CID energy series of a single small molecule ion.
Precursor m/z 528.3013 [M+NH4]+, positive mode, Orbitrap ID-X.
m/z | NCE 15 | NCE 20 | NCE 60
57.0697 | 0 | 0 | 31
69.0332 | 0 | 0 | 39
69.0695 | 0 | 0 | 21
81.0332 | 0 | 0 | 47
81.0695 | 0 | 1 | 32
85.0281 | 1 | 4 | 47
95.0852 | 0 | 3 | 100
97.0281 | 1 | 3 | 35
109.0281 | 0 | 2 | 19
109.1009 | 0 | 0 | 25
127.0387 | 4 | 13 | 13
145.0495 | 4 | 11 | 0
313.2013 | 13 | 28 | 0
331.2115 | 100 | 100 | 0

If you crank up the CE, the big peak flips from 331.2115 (C17H31O6+) to 95.0852 (C7H11+).
Q: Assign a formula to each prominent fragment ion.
331.2115 C17H31O6+, 313.2013 C17H29O5+, 145.0495 C6H9O4+, 127.0387 C6H7O3+, 109.1009 C8H13+, 109.0281 C6H5O2+, 97.0281 C5H5O2+, 95.0852 C7H11+
Assigned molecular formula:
C23H42O12
Elucidated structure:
CC(C)CCCCCCCC(=O)OCC1OC(OC2OC(CO)C(O)C(O)C2O)C(O)C(O)C1O
